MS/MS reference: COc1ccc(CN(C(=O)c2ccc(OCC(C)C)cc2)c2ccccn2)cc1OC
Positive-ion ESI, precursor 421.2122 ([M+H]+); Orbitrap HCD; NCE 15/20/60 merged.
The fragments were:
#m/z, intensità, assegnazione
91.054, 28, C7H7+
107.049, 74, C7H7O+
108.057, 45, C7H8O+
121.040, 62, C6H5N2O+
135.044, 23, C8H7O2+
136.052, 22, C8H8O2+
151.075, 1000, C9H11O2+
